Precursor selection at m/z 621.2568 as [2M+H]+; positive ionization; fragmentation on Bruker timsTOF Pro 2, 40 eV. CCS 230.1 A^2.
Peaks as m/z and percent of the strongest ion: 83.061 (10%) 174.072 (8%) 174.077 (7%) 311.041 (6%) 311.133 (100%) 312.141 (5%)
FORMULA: C14H16F2N4O2
FRAGMENTS: 174.072 C8H10F2NO+, 83.061 C4H7N2+
SMILES: Cn1cc(CNC(=O)NCCOc2ccc(F)c(F)c2)cn1
NAME: 1-[2-(3,4-difluorophenoxy)ethyl]-3-[(1-methyl-1H-pyrazol-4-yl)methyl]urea
